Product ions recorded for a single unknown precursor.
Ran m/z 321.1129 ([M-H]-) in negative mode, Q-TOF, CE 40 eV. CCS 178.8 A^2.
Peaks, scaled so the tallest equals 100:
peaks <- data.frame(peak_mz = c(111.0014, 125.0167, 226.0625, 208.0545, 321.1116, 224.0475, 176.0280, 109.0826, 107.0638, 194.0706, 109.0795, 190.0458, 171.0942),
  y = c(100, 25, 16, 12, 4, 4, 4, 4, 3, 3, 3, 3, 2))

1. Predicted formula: C15H19ClN4O2
2. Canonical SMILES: Cn1cc(CN(CCCC(=O)O)Cc2ccc(Cl)cc2)nn1
3. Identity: 4-{[(4-chlorophenyl)methyl][(1-methyl-1H-1,2,3-triazol-4-yl)methyl]amino}butanoic acid
